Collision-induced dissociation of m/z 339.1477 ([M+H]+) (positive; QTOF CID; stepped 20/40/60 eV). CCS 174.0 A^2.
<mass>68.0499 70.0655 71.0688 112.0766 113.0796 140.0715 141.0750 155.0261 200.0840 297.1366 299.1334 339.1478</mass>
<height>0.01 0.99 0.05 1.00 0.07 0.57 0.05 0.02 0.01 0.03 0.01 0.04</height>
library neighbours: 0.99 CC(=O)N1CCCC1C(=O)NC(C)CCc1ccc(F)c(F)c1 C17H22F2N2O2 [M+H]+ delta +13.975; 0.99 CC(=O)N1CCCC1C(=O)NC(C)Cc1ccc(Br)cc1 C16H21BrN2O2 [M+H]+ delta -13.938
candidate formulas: C17H23ClN2O3 (+2.1 ppm), C9H21F3N4O6 (-2.6 ppm), C15H28ClO4P (-2.8 ppm); 55 CHNOPSFCl formulas within 10 ppm
formula: C17H23ClN2O3
diagnostic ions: 70.0655 = pyrrolinium (proline/pyrrolidine immonium)
smiles: C(Cc1cc(Cl)ccc1OCC)NC(=O)C1CCCN1C(C)=O
